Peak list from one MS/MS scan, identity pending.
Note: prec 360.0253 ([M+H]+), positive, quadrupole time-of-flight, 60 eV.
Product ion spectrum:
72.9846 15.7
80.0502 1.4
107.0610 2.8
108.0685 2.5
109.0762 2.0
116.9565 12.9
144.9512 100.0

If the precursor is [M+H]+, then M = 360.0253 - 1.0073 = 359.0180 Da.
formula_candidates=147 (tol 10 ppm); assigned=C13H14ClN3O3S2; error=+4.2 ppm; rdbe=8
What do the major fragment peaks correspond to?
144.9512 C5H2ClOS+, loss of C8H13N3O2S
116.9565 C4H2ClS+, loss of C9H13N3O3S
Identified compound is 4-(5-chlorothiophene-2-carbonyl)-3-(1-methyl-1H-pyrazol-4-yl)-1lambda6-thiomorpholine-1,1-dione; C13H14ClN3O3S2; Cn1cc(C2CS(=O)(=O)CCN2C(=O)c2ccc(Cl)s2)cn1
